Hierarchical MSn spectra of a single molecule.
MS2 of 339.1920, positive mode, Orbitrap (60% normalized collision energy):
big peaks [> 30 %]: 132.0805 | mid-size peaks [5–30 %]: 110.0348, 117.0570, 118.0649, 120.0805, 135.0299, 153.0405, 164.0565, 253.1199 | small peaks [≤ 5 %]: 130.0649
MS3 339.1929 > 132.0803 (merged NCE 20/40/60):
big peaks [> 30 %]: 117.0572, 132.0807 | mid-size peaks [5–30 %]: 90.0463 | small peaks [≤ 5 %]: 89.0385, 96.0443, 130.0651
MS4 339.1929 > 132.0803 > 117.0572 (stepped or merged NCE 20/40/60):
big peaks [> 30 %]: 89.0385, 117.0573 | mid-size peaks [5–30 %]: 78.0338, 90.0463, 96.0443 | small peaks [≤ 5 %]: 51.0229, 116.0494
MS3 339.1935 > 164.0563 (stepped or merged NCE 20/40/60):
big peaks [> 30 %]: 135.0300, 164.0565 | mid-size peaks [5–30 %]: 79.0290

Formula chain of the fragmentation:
C18H23N6O+ -(C9H13N5O)-> C9H10N+ -(CH3)-> C8H7N+
C18H23N6O+ -(C12H17N)-> C6H6N5O+
Question: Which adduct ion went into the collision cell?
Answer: [M+H]+
Question: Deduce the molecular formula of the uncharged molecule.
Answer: C18H22N6O
Question: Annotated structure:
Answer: CC(C)(C)n1ncc2c(=O)[nH]c(N3CCC(c4ccccn4)C3)nc21
